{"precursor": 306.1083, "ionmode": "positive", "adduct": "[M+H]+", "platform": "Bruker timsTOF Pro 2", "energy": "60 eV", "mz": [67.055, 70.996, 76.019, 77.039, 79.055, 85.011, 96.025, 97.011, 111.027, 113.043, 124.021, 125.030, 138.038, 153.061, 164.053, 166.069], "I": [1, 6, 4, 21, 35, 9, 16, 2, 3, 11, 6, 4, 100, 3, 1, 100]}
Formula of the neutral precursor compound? C15H16FN3OS. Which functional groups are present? amide, pyridine, thiazole, aryl fluoride. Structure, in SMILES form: O=C(NCCc1nc2c(s1)CCCC2)c1cncc(F)c1. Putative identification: 5-fluoro-N-[2-(4,5,6,7-tetrahydro-1,3-benzothiazol-2-yl)ethyl]pyridine-3-carboxamide.
